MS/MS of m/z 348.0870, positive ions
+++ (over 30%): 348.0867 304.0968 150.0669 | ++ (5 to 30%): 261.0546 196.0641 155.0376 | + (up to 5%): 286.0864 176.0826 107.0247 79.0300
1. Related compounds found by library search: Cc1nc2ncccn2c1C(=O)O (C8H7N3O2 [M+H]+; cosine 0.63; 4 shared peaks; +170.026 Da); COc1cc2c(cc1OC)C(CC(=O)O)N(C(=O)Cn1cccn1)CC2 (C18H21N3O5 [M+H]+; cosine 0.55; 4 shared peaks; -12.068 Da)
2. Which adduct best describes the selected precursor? [M+H]+
3. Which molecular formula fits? C15H14ClN5O3
4. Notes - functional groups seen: carboxylic acid, amide, pyridine, piperazine, aryl chloride
5. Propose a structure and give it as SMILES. O=C(O)c1cnc(C(=O)N2CCN(c3ccc(Cl)cn3)CC2)cn1
6. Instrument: Bruker timsTOF Pro 2
7. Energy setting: 20 eV
8. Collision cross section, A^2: 180.8
